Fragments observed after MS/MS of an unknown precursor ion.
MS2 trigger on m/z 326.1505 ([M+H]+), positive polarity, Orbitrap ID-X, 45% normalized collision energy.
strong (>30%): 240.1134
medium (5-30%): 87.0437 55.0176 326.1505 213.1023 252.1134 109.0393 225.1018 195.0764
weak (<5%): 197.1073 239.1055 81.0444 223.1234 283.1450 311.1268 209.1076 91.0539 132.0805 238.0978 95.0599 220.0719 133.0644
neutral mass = 325.1426
precursor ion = C18H20N3O3+
fragments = 252.1134 C15H14N3O+, 240.1134 C14H14N3O+, 87.0437 C4H7O2+, 55.0176 C3H3O+
neutral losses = C3H6O2 (C3H6O2 (methyl acetate or propionic acid)) to 252.1134
formula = C18H19N3O3
rdbe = 11
groups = ester; methoxy; benzene ring; pyrazole
smiles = COC(=O)CCn1ccn2nc(-c3ccc(C)c(C)c3)cc2c1=O
